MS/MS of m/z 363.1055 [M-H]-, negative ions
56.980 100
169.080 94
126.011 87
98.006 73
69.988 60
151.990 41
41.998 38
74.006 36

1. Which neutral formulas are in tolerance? C17H21ClN4OS (+0.9 ppm), C12H25ClO10 (-2.3 ppm), C22H17FO4 (+4.6 ppm); 57 CHNOPSFCl formulas within 5 ppm
2. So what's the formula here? C17H21ClN4OS
3. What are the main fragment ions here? 169.080 C8H13N2S-; 151.990 C7H3ClNO-; 98.006 C4H4NS-; 41.998 CNO-
4. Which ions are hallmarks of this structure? 41.998 = cyanate
5. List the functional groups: tertiary amine; urea; benzene ring; thiazole; aryl chloride
6. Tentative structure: Cc1nc(CN2CCCN(C(=O)Nc3cccc(Cl)c3)CC2)cs1
7. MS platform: Orbitrap ID-X
8. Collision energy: NCE 60%
